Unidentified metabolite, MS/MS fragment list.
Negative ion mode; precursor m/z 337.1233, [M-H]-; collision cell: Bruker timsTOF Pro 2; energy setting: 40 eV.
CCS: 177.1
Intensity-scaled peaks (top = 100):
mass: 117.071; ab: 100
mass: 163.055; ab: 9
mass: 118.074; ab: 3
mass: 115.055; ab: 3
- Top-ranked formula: C16H22N2O4S
- Structure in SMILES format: CC1CCN(S(=O)(=O)N2CC(C(=O)O)C(c3ccccc3)C2)C1
